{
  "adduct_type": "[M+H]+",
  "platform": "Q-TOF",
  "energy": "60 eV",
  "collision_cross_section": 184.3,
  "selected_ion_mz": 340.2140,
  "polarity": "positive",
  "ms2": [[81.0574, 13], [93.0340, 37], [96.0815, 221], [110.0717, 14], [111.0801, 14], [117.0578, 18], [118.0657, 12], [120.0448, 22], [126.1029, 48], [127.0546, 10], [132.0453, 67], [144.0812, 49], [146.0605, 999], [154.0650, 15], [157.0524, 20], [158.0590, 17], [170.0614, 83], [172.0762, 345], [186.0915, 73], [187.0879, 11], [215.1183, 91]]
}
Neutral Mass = 339.2059
Candidate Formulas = C16H34FNOS2 (+0.4 ppm), C19H25N5O (+2.4 ppm), C17H30N3O2P (-2.5 ppm), C18H30ClN3O (-3.0 ppm); 21 CHNOPSFCl formulas within 10 ppm
Formula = C19H25N5O
Smiles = CC(C)c1nnc(CN2CCCC(c3nc4ccccc4o3)C2)n1C
